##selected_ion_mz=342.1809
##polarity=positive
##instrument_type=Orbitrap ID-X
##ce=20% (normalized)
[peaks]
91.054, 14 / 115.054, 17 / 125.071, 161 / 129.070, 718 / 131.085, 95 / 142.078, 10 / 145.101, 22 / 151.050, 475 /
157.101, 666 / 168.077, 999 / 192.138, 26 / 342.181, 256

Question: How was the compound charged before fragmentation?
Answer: [M+H]+
Question: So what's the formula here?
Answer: C19H23N3O3
Question: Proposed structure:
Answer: COc1ccc(NC(=O)NC(CC2CCOC2)c2ccccc2)cn1
